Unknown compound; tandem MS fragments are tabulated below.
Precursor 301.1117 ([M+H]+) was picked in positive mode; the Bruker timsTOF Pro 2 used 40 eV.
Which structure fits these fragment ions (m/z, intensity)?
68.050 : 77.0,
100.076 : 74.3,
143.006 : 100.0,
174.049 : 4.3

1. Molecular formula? C14H18ClFN2O2
2. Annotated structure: COC1CNC(C(=O)N(C)Cc2ccc(F)cc2Cl)C1
3. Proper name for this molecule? (2R,4R)-N-[(2-chloro-4-fluorophenyl)methyl]-4-methoxy-N-methylpyrrolidine-2-carboxamide
